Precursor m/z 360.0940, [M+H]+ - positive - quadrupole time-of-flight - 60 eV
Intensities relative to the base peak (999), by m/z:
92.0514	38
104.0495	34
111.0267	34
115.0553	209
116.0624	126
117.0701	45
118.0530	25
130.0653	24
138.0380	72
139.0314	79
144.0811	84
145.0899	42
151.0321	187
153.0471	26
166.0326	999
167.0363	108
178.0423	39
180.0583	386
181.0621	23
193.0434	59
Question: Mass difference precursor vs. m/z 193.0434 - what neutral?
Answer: C9H10ClN
Question: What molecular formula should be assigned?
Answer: C18H18ClN3OS
Question: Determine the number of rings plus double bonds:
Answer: 11
Question: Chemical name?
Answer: 2-[(5-chloro-1,2,3,4-tetrahydroisoquinolin-2-yl)methyl]-5,6-dimethyl-3H,4H-thieno[2,3-d]pyrimidin-4-one
Question: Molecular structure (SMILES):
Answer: Cc1sc2nc(CN3CCc4c(Cl)cccc4C3)[nH]c(=O)c2c1C
